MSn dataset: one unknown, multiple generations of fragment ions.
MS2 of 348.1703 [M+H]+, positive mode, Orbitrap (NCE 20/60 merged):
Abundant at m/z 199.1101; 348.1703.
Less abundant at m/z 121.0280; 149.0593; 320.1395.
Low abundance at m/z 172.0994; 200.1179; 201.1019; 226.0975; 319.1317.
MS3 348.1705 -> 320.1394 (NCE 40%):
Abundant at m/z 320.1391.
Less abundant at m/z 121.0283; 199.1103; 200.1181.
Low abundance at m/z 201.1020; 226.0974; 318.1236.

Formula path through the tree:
C21H22N3O2+ -(C2H4)-> C19H18N3O2+
Question: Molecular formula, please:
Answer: C21H21N3O2
Question: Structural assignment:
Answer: CCOc1ccc(C(=O)Nc2cccc(-c3cnc4n3CCC4)c2)cc1
